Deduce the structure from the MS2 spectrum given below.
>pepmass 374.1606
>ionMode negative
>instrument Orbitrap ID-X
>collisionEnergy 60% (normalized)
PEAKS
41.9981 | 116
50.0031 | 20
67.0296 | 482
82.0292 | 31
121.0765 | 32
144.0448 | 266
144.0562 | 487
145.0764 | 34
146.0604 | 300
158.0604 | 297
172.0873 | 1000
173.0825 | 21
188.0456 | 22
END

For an [M-H]- ion, the uncharged species has mass 374.1606 + 1.0073 = 375.1679 Da.
5 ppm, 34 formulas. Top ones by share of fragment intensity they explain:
C16H21F4N5O -0.9 ppm, 99%
C14H26N5O5P +1.9 ppm, 99%
C13H25N7O4S -2.7 ppm, 99%
C21H21N5O2 -4.4 ppm, 100%
C12H23FN9O2P -4.7 ppm, 100%
Tied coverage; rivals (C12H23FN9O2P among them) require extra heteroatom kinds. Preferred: C21H21N5O2, -4.4 ppm, RDBE 14.
Main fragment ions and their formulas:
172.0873 C10H10N3-, loss of C11H10N2O2
158.0604 C10H8NO-, loss of C11H12N4O
146.0604 C9H8NO-, loss of C12H12N4O
144.0562 C8H6N3-, loss of C13H14N2O2
67.0296 C3H3N2-, loss of C18H17N3O2
This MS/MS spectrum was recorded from O=C(CCC1Cc2ccccc2NC1=O)NCc1ccc(-n2ccnc2)nc1, which has the formula C21H21N5O2.
